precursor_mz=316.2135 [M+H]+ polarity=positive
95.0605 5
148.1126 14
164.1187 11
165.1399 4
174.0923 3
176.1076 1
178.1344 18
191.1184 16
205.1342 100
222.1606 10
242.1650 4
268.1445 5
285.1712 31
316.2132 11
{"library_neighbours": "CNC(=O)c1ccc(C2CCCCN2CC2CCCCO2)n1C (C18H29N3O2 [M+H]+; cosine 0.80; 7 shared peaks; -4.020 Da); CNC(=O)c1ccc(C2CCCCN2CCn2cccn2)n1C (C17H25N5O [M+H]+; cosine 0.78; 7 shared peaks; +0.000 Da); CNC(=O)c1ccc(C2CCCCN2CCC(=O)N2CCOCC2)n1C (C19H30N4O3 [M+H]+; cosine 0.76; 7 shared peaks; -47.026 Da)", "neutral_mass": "315.2059", "candidate_formulas": "C9H27ClFN9 (+0.1 ppm), C17H25N5O (+1.0 ppm), C17H33NS2 (+2.5 ppm), C16H30ClN3O (-4.8 ppm); 11 CHNOPSFCl formulas within 10 ppm", "formula": "C17H25N5O", "fragments": "285.1712 C16H21N4O+, 205.1342 C12H17N2O+, 178.1344 C10H16N3+", "groups": "amide, tertiary amine, piperidine, pyrazole", "smiles": "CNC(=O)c1ccc(C2CCCCN2Cc2n[nH]cc2C)n1C", "instrument": "Bruker timsTOF Pro 2", "collision_energy": "20 eV", "ccs": "175.2"}
